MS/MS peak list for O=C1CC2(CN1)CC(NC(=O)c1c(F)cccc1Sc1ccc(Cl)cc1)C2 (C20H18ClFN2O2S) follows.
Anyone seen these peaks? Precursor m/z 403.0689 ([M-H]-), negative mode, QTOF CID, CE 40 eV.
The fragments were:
165.0669; I=100 / 234.9771; I=11 / 201.0128; I=5 / 83.0244; I=5 / 149.0340; I=4 / 201.0211; I=3 / 201.0183; I=2
